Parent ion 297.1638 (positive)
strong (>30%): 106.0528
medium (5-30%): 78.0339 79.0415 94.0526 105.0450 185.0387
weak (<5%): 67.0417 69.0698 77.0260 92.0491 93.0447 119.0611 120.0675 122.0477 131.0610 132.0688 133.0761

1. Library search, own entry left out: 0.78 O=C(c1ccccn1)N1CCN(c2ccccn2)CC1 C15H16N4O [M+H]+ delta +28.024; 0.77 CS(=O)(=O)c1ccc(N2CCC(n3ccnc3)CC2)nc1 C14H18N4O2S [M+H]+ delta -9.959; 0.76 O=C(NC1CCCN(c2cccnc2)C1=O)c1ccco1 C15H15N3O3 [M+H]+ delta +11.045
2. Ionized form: [M+H]+
3. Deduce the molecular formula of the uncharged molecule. C15H24N2O2S
4. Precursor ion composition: C15H25N2O2S+
5. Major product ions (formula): 106.0528 C6H6N2+; 105.0450 C6H5N2+; 94.0526 C5H6N2+; 79.0415 C5H5N+; 78.0339 C5H4N+
6. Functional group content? sulfone; pyridine
7. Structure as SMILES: CC(C)C1CN(c2ccc(S(C)(=O)=O)cn2)C1C(C)C
8. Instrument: Bruker timsTOF Pro 2
9. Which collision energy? 60 eV
10. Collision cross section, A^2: 175.2
